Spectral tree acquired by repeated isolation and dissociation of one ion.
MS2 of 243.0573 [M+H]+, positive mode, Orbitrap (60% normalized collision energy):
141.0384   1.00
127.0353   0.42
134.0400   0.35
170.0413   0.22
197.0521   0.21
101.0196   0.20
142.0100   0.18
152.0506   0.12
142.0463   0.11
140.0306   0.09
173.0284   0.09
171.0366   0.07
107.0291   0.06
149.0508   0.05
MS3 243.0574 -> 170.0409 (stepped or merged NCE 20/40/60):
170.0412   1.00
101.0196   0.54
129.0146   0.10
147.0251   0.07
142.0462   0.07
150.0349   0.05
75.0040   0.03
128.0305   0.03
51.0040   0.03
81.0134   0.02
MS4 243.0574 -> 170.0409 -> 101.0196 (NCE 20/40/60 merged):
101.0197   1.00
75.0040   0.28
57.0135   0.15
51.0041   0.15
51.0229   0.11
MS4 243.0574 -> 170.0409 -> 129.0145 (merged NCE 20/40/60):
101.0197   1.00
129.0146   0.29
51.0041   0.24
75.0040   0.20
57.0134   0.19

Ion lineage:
C10H9F2N2O3+ -(C2H3NO2)-> C8H6F2NO+ -(C2H3N)-> C6H3F2O+
What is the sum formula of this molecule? C10H8F2N2O3
Canonical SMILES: c1(C(=O)O)cc(N2CCNC2=O)c(F)cc1F
